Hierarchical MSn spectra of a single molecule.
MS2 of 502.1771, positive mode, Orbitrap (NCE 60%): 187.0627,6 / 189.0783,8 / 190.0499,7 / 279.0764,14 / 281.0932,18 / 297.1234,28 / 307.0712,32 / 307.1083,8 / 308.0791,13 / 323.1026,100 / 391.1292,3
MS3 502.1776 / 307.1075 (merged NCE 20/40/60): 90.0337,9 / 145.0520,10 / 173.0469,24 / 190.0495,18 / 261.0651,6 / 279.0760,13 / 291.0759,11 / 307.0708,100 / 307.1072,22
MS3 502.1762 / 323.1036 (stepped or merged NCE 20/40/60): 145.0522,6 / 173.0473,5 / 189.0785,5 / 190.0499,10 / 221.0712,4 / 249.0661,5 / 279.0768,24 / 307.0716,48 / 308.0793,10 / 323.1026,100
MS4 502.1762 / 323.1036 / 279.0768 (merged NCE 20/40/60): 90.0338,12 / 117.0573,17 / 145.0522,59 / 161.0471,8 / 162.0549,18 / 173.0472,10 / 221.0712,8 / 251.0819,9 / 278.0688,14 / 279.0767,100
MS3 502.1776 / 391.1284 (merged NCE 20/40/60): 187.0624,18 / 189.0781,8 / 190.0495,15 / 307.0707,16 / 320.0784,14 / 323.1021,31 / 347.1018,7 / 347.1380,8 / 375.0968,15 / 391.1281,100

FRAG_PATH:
C28H25FN3O5+, minus C10H10FNO2 gives C18H15N2O3+
C28H25FN3O5+, minus C6H6FN gives C22H19N2O5+
By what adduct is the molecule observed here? [M+H]+. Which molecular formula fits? C28H24FN3O5. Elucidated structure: COc1cc2nccc(Oc3ccc(NC(=O)C4(C(=O)Nc5ccc(F)cc5)CC4)cc3)c2cc1OC. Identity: Cabozantinib.
